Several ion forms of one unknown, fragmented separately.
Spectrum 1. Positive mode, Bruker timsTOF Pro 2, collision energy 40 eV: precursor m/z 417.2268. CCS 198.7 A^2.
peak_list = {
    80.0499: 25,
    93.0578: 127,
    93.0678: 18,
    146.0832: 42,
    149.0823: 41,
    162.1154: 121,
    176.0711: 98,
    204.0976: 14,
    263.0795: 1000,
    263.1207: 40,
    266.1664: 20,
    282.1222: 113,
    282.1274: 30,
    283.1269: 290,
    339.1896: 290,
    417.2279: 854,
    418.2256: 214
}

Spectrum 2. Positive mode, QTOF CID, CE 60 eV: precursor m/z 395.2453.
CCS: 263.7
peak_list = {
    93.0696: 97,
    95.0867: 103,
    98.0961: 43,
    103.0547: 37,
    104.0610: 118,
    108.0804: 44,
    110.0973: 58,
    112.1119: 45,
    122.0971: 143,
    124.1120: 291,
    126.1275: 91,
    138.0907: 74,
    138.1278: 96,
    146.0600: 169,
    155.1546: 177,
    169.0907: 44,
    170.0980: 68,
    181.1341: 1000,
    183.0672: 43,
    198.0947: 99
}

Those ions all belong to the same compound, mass 394.2376 from 417.2268 as [M+Na]+, 394.2380 from 395.2453 as [M+H]+.
Formula: C23H30N4O2
Fragments: from the [M+Na]+ precursor, 263.0795 C14H12N2NaO2+; 162.1154 C10H14N2+; 146.0832 C9H10N2+; 93.0578 C6H7N+
Smiles: CN1CCCC2(CCN(C(=O)NCc3ccc(Cn4ccccc4=O)cc3)C2)C1
